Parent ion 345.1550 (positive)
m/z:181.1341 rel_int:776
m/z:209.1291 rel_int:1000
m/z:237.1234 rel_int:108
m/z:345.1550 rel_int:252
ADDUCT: [M+H]+
NEUTRAL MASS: 344.1485
FORMULA: C17H20N4O4
FRAGMENTS: 209.1291 C11H17N2O2+; 181.1341 C10H17N2O+
GROUPS: imide, urea, furan, long alkyl chain
SMILES: O=C1NC2(CCCCCCC2)C(=O)N1Cc1nc(-c2ccoc2)no1
INSTRUMENT: Bruker timsTOF Pro 2
COLLISION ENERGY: 20 eV
CCS: 182.5
